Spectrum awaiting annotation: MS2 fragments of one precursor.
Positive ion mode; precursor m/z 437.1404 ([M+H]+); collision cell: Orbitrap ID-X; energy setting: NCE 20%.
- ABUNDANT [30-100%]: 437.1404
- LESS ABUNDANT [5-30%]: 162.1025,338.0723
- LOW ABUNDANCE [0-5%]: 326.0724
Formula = C20H25ClN4O3S
Smiles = CCn1c(CNC(=O)C2CCC2)nc2c1CN(S(=O)(=O)c1ccc(Cl)cc1)CC2
